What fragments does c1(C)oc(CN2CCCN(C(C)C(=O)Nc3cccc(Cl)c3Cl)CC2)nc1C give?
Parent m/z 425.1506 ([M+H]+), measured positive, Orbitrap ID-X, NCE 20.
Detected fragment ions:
strong: 236.1758 328.0979 425.1506 | medium: 110.0600 316.0981 347.1194 | weak: 112.0993 139.1229 254.0133
